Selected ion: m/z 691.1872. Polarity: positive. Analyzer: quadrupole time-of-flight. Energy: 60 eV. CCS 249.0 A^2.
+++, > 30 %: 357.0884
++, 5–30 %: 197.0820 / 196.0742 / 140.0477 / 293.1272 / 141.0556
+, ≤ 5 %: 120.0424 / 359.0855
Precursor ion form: [2M+Na]+
Which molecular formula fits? C16H18N2O4S
Which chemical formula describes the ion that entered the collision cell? C32H36N4NaO8S2+
MS2 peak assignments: 140.0477 C8H7NNa+
Structure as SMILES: Cc1cc(CS(=O)(=O)C(C)C(=O)N2CCc3ccccc32)no1
